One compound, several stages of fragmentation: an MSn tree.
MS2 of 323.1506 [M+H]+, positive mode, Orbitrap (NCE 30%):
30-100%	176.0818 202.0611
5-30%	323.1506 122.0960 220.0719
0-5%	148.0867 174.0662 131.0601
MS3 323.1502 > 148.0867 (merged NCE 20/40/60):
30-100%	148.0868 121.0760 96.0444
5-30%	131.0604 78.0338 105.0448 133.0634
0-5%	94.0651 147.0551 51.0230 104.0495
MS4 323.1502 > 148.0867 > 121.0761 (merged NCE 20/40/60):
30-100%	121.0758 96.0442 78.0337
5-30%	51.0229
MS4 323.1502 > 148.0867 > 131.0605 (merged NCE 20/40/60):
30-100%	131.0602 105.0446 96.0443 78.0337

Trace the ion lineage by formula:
C18H19N4O2+ -(C10H9NO2)-> C8H10N3+ -(CHN)-> C7H9N2+
C18H19N4O2+ -(C10H9NO2)-> C8H10N3+ -(H3N)-> C8H7N2+
Q: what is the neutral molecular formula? C18H18N4O2. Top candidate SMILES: c1(C)cccc(NC(=O)Nc2c(C)nc3ccccn3c2=O)c1C.
